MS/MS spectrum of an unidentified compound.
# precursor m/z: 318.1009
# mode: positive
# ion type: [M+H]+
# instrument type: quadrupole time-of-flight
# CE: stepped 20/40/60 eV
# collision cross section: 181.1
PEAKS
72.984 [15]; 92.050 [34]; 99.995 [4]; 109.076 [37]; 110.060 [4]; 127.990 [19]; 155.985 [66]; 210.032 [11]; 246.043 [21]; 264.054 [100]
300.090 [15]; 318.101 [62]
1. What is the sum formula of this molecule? C16H16ClN3O2
2. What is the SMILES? Cc1ccnc(NC(=O)c2cnc(OCC3CC3)c(Cl)c2)c1
3. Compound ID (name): 5-chloro-6-(cyclopropylmethoxy)-N-(4-methylpyridin-2-yl)pyridine-3-carboxamide
